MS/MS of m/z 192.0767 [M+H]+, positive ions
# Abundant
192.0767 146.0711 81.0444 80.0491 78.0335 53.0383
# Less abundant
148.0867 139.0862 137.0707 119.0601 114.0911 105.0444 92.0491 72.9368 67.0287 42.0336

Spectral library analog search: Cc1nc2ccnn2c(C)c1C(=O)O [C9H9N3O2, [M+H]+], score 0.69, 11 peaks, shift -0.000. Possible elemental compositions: C9H9N3O2 (-0.3 ppm). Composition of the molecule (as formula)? C9H9N3O2. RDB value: 7. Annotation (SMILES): Cc1cc(C)n2nc(C(=O)O)cc2n1. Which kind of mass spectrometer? Orbitrap ID-X. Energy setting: 45% (normalized).
